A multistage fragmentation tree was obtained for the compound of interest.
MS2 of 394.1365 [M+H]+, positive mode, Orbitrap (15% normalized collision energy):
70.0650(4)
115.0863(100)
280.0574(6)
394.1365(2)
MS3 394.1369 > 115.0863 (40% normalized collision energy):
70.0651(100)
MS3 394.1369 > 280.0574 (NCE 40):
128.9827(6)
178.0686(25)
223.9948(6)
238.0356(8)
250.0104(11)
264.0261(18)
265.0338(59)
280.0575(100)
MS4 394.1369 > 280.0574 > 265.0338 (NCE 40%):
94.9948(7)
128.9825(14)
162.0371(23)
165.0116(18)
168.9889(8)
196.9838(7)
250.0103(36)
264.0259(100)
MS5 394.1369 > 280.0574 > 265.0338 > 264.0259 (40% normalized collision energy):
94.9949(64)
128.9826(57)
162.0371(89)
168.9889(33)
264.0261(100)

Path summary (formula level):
C17H24N5O2S2+ -(C12H13N3OS2)-> C5H11N2O+
C17H24N5O2S2+ -(C5H10N2O)-> C12H14N3OS2+ -(CH3)-> C11H11N3OS2+ -(H)-> C11H10N3OS2+
{"formula": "C17H23N5O2S2", "smiles": "Cc1nc(NC(=O)N2CCCC2C(N)=O)sc1-c1csc(C(C)(C)C)n1", "name": "A66"}
